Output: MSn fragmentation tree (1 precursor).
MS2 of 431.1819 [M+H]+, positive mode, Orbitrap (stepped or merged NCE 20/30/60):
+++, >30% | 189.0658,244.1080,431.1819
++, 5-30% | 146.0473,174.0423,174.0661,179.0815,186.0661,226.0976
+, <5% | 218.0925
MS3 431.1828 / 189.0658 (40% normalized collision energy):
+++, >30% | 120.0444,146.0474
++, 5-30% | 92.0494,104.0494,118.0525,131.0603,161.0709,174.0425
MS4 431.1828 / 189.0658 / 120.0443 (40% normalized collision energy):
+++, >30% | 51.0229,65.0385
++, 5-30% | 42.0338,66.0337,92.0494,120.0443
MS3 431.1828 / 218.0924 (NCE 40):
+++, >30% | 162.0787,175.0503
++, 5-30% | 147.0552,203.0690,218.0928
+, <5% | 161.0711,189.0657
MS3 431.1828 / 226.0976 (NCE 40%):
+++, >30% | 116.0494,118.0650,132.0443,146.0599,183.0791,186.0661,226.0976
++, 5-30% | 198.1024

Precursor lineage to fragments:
C23H23N6O3+, minus C13H14N4O gives C10H9N2O2+, minus C3H3NO gives C7H6NO+
C23H23N6O3+, minus C12H11N3O gives C11H12N3O2+
C23H23N6O3+, minus C10H11N3O2 gives C13H12N3O+
FORMULA	C23H22N6O3
SMILES	COc1c2ccc(C(=O)N3CC(Cn4nc(-c5cccnc5)ccc4=O)C3)cc2nn1C
